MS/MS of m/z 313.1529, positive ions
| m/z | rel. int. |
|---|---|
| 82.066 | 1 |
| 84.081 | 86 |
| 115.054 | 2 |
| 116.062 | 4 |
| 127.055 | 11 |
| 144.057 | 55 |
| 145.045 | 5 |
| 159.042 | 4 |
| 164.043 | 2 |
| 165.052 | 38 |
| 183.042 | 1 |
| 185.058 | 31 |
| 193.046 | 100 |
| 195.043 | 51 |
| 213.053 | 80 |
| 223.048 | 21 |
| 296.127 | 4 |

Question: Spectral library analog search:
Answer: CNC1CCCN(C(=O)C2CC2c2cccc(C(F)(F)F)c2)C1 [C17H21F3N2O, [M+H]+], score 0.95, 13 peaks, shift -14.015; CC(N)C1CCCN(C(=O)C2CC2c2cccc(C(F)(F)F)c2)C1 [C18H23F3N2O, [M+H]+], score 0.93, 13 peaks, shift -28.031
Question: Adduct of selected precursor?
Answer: [M+H]+
Question: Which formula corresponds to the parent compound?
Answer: C16H19F3N2O
Question: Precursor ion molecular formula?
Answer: C16H20F3N2O+
Question: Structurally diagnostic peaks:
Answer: 84.081 = tetrahydropyridinium (piperidine type)
Question: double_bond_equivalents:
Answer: 7
Question: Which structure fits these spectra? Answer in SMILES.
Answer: NC1CCCN(C(=O)C2CC2c2cccc(C(F)(F)F)c2)C1
Question: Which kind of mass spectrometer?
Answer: Bruker timsTOF Pro 2
Question: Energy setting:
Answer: 40 eV
Question: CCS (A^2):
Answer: 178.4
